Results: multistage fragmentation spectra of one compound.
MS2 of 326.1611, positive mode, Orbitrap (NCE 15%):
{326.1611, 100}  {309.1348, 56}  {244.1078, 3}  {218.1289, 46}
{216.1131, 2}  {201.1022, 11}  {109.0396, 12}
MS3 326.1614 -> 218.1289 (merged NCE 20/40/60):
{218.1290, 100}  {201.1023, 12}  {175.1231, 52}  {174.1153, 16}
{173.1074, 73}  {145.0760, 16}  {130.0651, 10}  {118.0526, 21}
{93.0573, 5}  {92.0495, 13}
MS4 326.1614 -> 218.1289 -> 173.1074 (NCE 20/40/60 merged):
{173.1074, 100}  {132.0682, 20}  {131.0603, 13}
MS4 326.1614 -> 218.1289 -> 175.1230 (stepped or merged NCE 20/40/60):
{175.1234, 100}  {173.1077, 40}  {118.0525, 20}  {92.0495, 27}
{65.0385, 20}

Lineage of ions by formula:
C17H20N5O2+ -(C5H4N2O)-> C12H16N3O+ -(CH3NO)-> C11H13N2+
C17H20N5O2+ -(C5H4N2O)-> C12H16N3O+ -(CHNO)-> C11H15N2+
Question: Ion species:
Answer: [M+H]+
Question: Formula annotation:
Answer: C17H19N5O2
Question: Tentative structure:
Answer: NC(=O)c1ccc(N2CCCCC2)c(NC(=O)c2ccnnc2)c1
